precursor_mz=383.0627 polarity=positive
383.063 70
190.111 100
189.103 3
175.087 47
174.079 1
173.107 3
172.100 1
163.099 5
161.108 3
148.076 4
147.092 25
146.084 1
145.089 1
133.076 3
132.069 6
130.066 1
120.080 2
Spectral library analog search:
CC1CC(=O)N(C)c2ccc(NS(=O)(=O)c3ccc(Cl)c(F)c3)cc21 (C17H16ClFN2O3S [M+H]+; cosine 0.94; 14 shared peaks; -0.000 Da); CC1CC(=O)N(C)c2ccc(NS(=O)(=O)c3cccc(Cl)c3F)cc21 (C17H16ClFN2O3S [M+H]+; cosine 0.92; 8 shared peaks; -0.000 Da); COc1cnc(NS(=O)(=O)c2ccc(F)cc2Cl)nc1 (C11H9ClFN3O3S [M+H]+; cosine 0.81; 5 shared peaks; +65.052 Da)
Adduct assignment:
[M+H]+
Top-ranked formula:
C17H16ClFN2O3S
MS2 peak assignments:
190.111 C11H14N2O+; 175.087 C10H11N2O+; 147.092 C9H11N2+
List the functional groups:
lactam, aniline nitrogen, sulfonamide, benzene ring, aryl fluoride, aryl chloride
Which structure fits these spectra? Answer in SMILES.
CC1CC(=O)N(C)c2ccc(NS(=O)(=O)c3cc(F)ccc3Cl)cc21
Instrument:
Bruker timsTOF Pro 2
CE:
20/40/60 eV combined
Collision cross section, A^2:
187.2
